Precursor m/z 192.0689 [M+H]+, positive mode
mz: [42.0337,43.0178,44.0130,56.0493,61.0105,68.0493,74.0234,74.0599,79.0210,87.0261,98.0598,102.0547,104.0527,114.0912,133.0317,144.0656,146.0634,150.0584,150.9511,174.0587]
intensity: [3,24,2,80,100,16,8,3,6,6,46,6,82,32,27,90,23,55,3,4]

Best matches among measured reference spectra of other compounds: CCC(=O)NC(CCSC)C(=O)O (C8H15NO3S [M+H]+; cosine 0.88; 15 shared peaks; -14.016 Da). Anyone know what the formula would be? C7H13NO3S. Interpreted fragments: 144.0656 C6H10NO3+; 104.0527 C4H10NS+; 61.0105 C2H5S+. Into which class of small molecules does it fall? Carboxylic acids and derivatives / Amino acids, peptides, and analogues. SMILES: CSCCC(NC(C)=O)C(=O)O. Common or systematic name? N-Acetyl-L-methionine. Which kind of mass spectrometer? Orbitrap ID-X. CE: NCE 15/20/60 merged.
